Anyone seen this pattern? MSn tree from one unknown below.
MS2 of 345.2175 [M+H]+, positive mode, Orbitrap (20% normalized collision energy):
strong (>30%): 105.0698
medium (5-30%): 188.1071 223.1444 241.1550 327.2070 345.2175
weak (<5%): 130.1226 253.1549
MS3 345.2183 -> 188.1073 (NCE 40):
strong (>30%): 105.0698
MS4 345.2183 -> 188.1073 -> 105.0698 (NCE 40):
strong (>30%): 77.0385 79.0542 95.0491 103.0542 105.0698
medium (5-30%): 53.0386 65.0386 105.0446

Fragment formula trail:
C20H29N2O3+ -(C8H15NO2)-> C12H14NO+ -(C4H5NO)-> C8H9+
{"formula": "C20H28N2O3", "smiles": "Cc1ccc(CN2C(=O)CCC2C(=O)N2CCCC2CC(C)O)cc1"}
